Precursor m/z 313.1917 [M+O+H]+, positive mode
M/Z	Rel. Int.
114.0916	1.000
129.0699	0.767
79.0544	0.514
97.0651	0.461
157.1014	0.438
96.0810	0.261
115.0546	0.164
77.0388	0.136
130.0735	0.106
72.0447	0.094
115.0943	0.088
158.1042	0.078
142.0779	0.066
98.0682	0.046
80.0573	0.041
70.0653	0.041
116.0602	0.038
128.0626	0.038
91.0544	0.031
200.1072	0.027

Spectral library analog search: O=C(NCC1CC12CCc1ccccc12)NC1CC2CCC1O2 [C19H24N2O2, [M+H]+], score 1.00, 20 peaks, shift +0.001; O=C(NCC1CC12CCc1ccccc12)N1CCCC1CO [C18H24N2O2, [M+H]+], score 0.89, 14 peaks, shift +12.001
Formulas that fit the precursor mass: C16H25FN2O2 (-1.7 ppm), C13H26F2N2O3 (-5.5 ppm), C14H30FO3P (-7.3 ppm); 15 CHNOPSFCl formulas within 10 ppm
What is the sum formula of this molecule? C16H25FN2O2
Unsaturation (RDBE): 5
Any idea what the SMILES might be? CCC(CO)N1CCN(Cc2cc(CO)ccc2F)CC1
Instrument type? Bruker timsTOF Pro 2
Energy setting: 40 eV
Collision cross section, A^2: 168.4
